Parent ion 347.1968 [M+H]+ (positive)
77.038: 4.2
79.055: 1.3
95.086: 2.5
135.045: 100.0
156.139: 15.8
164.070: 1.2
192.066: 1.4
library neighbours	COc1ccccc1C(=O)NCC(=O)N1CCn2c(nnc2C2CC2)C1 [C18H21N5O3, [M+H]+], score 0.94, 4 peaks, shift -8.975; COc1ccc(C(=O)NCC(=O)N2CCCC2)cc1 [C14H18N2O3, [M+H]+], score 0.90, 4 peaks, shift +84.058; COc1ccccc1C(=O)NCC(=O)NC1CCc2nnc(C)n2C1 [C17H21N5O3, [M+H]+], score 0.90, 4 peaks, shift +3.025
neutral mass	346.1893
formula	C19H26N2O4
precursor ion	C19H27N2O4+
groups	amide; methoxy; benzene ring; morpholine
smiles	COc1ccccc1C(=O)NCC(=O)N1CCOC2(CCCCC2)C1
instrument	Bruker timsTOF Pro 2
collision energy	40 eV
ccs	185.1
